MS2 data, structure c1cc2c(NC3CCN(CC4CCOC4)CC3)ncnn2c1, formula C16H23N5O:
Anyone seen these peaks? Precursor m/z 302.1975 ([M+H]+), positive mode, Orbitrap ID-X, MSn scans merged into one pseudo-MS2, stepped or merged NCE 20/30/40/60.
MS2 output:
# MID (5-30%)
42.0338 44.0494 67.0541 70.0649 147.0664 168.1382 173.0822
# HIGH (above 30% of base peak)
55.0541 98.0962 201.1133 302.1974
